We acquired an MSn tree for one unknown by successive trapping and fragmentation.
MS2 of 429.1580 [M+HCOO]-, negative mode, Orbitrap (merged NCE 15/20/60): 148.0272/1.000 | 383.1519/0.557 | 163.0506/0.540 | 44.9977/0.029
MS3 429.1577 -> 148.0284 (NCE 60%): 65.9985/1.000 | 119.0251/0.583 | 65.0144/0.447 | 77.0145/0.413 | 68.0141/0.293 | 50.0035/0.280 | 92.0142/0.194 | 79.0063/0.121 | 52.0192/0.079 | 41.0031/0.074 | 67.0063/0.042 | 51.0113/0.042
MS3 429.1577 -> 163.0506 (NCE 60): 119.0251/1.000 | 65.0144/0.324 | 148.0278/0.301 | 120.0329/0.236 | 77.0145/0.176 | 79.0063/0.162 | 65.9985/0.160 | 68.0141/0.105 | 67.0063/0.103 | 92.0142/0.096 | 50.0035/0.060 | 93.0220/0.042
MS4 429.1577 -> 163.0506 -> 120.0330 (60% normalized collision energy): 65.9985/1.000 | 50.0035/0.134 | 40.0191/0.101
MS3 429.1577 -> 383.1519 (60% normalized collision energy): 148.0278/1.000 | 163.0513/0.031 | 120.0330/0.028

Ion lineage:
C21H22FN4O5- -(C13H15FN2O3)-> C8H7N2O2- -(C2H3O)-> C6H4N2O-
C21H22FN4O5- -(CH2O2)-> C20H20FN4O3-
Formula	C20H21FN4O3
Name	1-{[1-(4-fluorophenyl)pyrrolidin-3-yl]methyl}-3-(3-methyl-2-oxo-2,3-dihydro-1,3-benzoxazol-6-yl)urea
Smiles	Cn1c(=O)oc2cc(NC(=O)NCC3CCN(c4ccc(F)cc4)C3)ccc21
